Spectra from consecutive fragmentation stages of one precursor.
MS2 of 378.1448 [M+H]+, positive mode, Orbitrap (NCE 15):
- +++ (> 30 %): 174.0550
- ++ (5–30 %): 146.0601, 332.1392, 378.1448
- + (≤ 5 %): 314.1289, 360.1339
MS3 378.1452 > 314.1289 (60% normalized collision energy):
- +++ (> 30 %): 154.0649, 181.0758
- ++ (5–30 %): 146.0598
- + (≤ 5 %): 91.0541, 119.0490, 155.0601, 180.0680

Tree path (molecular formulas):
C21H20N3O4+ -(CH4O3)-> C20H16N3O+
1. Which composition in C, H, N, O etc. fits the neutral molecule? C21H19N3O4
2. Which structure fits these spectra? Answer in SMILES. O=C(CN1Cc2ccccc2C1=O)NC(Cc1c[nH]c2ccccc12)C(=O)O
